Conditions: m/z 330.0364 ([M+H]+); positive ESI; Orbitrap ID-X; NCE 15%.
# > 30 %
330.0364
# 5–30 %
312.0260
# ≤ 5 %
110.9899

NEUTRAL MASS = 329.0293
FORMULA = C15H11N3O2S2
PRECURSOR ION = C15H12N3O2S2+
RDBE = 12
SMILES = O=C(Nc1cccc(NC(=O)c2cccs2)n1)c1cccs1
